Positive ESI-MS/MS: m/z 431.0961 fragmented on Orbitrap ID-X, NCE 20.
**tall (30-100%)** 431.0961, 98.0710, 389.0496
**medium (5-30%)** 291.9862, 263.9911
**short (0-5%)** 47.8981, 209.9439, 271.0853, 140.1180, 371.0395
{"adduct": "[M+H]+", "formula": "C17H23ClN4O3S2", "smiles": "C(=O)(Nc1cc(C)nn1C(C)C)C1CCN(S(=O)(=O)c2ccc(Cl)s2)CC1"}
